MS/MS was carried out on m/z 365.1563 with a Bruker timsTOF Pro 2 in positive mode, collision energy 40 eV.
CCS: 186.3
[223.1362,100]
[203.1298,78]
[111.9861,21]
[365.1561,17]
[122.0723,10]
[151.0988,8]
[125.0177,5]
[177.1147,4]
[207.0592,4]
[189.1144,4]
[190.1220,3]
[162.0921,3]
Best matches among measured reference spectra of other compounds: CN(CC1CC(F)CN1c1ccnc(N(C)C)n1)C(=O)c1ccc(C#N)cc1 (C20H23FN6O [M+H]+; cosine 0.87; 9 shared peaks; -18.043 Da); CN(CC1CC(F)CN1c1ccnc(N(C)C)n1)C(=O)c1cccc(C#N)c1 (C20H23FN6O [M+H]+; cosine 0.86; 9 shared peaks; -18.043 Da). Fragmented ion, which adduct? [M+H]+. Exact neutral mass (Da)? 364.1482. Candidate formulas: C18H25ClN4S (+0.5 ppm), C11H16F4N10 (-1.5 ppm), C16H21FN6OS (+2.4 ppm), C12H26F2N2O6S (+2.9 ppm), C11H21F5N6S (+6.0 ppm); 83 CHNOPSFCl formulas within 10 ppm. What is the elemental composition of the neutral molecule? C16H21FN6OS. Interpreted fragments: 223.1362 C11H16FN4+; 207.0592 C10H11N2OS+; 111.9861 C4H2NOS+. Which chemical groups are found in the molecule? amide, pyrrolidine, thiazole, pyrimidine. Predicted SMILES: C1C(F)CC(CN(C)C(=O)c2cscn2)N1c1ccnc(N(C)C)n1.
